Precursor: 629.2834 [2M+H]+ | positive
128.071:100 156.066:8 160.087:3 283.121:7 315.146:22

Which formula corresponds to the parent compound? C16H18N4O3. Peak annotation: 315.146 C16H19N4O3+, 156.066 C7H10NO3+, 128.071 C6H10NO2+. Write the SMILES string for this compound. COC(=O)N1CCCC1C(=O)Nc1ccc(-c2cc[nH]n2)cc1. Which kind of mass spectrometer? Bruker timsTOF Pro 2. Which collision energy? 40 eV. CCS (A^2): 248.0.
